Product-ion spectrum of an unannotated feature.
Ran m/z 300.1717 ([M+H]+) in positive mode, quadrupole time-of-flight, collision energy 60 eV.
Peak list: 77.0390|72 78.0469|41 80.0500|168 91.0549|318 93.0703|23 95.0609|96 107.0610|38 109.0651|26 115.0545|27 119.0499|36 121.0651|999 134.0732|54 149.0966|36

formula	C17H21N3O2
smiles	O=C(C(CC)c1ccc(OC)cc1)N1CCc2[nH]ncc2C1
name	2-(4-methoxyphenyl)-1-{1H,4H,5H,6H,7H-pyrazolo[4,3-c]pyridin-5-yl}butan-1-one
